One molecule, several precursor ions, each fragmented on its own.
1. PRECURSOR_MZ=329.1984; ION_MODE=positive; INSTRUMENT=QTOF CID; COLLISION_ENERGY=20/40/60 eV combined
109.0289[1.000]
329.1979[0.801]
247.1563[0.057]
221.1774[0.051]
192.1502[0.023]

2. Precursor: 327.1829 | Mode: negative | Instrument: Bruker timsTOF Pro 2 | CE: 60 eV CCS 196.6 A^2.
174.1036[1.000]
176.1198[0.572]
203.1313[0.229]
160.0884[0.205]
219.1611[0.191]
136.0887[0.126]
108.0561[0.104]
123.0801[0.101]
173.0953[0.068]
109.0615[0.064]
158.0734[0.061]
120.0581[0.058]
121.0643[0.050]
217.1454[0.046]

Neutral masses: 328.1911 from 329.1984 as [M+H]+, 328.1902 from 327.1829 as [M-H]-.
Based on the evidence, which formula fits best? C18H24N4O2. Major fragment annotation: from the [M+H]+ precursor, 247.1563 C13H19N4O+; 221.1774 C12H21N4+; 109.0289 C6H5O2+. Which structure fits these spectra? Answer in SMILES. Cc1occc1C(=O)N1CC(c2nc(C(C)C)n[nH]2)C(C2CC2)C1.
